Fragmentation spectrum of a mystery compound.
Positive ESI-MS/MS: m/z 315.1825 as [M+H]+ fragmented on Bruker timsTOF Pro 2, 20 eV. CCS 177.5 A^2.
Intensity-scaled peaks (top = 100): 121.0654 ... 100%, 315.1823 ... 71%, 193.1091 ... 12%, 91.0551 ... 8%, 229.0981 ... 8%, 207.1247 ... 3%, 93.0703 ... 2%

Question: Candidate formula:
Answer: C17H22N4O2
Question: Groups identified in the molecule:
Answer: amide; methoxy; tertiary amine; benzene ring; piperazine; pyrazole
Question: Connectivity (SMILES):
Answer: COc1ccccc1CN1CCN(C(=O)c2cc(C)n[nH]2)CC1
